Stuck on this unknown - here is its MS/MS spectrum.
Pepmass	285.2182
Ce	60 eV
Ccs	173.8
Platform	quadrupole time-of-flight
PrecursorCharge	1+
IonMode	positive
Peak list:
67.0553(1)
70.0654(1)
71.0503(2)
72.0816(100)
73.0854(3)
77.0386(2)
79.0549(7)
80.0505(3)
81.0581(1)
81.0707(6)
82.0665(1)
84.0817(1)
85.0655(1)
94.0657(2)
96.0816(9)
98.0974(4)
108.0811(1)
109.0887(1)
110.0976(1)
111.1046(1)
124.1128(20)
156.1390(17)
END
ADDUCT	[M+H]+
FORMULA	C15H28N2O3
SMILES	C1COC(CNC(=O)C(C)N2CCCC(COC)C2)C1
NAME	2-[3-(methoxymethyl)piperidin-1-yl]-N-[(oxolan-2-yl)methyl]propanamide
